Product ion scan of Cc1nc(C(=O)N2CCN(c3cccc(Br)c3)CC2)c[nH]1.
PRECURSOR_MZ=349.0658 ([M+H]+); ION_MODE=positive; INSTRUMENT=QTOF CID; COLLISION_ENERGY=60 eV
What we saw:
major (above 30% of base peak):
109.040 [C5H5N2O+]
moderate (5-30%):
81.046 [C4H5N2+],118.066 [C8H8N+],119.072 [C8H9N+],120.082 [C8H10N+],197.991 [C8H9BrN+]
minor (below 5%):
108.056 [C5H6N3+],132.081 [C9H10N+]
